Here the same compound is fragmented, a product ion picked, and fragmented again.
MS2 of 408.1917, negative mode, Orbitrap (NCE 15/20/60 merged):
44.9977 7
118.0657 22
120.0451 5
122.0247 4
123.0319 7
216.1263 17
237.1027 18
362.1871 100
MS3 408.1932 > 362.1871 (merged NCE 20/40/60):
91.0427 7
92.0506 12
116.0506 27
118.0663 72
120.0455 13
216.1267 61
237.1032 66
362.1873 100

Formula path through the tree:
C23H26N3O4- -(CH2O2)-> C22H24N3O2-
adduct: [M+HCOO]-
formula: C22H25N3O2
smiles: c1cc(NC(=O)CCC2CCNC2)ccc1C(=O)N1CCc2ccccc21
